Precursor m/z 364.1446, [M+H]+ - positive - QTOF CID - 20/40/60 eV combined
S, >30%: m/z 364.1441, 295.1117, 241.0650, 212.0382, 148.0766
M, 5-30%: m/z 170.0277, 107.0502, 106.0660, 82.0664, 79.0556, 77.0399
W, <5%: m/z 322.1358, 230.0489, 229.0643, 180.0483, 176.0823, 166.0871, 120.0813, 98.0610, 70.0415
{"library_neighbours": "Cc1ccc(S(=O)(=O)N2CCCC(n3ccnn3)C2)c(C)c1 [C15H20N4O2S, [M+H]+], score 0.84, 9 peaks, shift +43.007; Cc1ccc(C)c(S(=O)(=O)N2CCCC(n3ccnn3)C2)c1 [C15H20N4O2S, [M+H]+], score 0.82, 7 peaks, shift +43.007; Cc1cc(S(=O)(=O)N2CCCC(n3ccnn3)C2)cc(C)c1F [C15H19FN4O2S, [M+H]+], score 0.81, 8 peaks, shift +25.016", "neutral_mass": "363.1365", "formula": "C16H21N5O3S", "fragments": "295.1117 C14H19N2O3S+, 241.0650 C10H13N2O3S+, 148.0766 C9H10NO+", "groups": "amide; sulfonamide; benzene ring; piperidine", "smiles": "CC(=O)Nc1cc(S(=O)(=O)N2CCC(n3cncn3)CC2)ccc1C"}
